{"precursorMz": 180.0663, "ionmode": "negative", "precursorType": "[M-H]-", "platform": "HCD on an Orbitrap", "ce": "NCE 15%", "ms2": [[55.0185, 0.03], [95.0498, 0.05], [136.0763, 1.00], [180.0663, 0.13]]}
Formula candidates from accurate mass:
C7H13F2NS (-0.6 ppm), C9H11NO3 (-1.7 ppm), C4H12ClN5O (+3.0 ppm)
Elemental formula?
C9H11NO3
Substructures:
carboxylic acid
Enter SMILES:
Cc1nc(CC2CC2)oc1C(=O)O
